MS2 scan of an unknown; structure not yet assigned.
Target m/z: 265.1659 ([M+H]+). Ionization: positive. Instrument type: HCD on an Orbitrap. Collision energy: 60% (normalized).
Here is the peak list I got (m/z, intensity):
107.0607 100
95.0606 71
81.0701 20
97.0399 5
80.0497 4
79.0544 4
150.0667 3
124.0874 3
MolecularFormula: C13H20N4O2. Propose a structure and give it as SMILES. O=C(NCCc1cnccn1)NC1CCC(O)CC1.
